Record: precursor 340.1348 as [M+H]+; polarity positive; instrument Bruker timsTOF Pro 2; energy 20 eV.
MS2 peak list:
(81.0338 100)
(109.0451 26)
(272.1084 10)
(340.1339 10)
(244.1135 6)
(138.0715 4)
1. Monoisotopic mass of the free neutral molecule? 339.1271
2. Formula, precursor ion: C20H19FNO3+
3. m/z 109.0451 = C7H6F+
4. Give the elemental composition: C20H18FNO3
5. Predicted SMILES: O=C(COc1ccccc1)N(Cc1ccc(F)cc1)Cc1ccco1
